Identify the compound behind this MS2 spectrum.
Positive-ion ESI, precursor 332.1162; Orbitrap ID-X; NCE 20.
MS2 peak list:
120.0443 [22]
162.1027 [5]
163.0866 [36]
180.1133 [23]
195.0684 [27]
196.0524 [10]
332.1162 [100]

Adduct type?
[M+H]+
Neutral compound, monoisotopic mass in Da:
331.1088
Report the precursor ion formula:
C17H19ClN3O2+
What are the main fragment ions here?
195.0684 C10H12ClN2+, 180.1133 C9H14N3O+, 163.0866 C9H11N2O+
What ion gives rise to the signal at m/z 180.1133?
C9H14N3O+
What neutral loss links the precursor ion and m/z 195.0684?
C7H7NO2
Determine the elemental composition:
C17H18ClN3O2
Compute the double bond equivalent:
10
Groups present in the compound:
amide, benzene ring, pyridine, aryl chloride
Molecular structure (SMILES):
Cc1ccc(C(=O)NCCNC(=O)Cc2ccc(Cl)cc2)cn1
Compound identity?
N-(2-{[(4-chlorophenyl)acetyl]amino}ethyl)-6-methylnicotinamide
